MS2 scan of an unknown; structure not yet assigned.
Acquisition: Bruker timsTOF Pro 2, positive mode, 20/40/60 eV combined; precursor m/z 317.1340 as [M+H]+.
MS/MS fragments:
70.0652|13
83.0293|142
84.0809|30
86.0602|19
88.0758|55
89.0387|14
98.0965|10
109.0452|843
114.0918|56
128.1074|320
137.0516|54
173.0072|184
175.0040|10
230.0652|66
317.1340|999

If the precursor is [M+H]+, then M = 317.1340 - 1.0073 = 316.1267 Da.
51 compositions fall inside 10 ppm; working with C14H21FN2O3S (+3.3 ppm; RDBE 5).
Top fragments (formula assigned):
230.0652 C10H13FNO2S+, loss of morpholine (C4H9NO)
173.0072 C7H6FO2S+, loss of C7H16N2O
128.1074 C7H14NO+, loss of C7H8FNO2S
114.0918 C6H12NO+, loss of C8H10FNO2S
109.0452 C7H6F+, loss of C7H16N2O3S; fluorobenzyl
88.0758 C4H10NO+, loss of C10H12FNO2S
Here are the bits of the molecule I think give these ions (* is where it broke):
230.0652 *C(C)CNS(=O)(=O)c1ccc(C)c(F)c1
173.0072 *S(=O)(=O)c1ccc(C)c(F)c1
128.1074 *CC(C)N1CCOCC1
114.0918 *C(C)N1CCOCC1
Solution: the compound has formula C14H21FN2O3S and SMILES Cc1ccc(S(=O)(=O)NCC(C)N2CCOCC2)cc1F.
